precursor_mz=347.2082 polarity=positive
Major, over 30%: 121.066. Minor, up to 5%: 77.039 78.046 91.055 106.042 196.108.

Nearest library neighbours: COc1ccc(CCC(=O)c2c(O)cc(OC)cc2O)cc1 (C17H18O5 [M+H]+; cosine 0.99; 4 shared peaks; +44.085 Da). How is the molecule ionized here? [M+H]+. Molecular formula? C18H26N4O3. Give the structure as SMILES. COc1ccc(CN(C)C(=O)NCCCc2nc(C(C)C)no2)cc1. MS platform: Bruker timsTOF Pro 2. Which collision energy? 20/40/60 eV combined. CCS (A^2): 186.4.
